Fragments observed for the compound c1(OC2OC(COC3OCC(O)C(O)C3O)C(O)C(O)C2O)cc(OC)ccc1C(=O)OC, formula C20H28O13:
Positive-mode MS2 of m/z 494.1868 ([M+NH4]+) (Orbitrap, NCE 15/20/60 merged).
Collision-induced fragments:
| m/e | relative abundance |
| :--- | :--- |
| 57.0334 | 79 |
| 69.0333 | 72 |
| 73.0282 | 97 |
| 85.0282 | 73 |
| 97.0283 | 68 |
| 115.0389 | 107 |
| 127.0388 | 23 |
| 133.0495 | 34 |
| 145.0496 | 37 |
| 151.0389 | 503 |
| 183.0654 | 999 |
| 259.0820 | 23 |
| 295.1036 | 34 |
| 403.1407 | 30 |
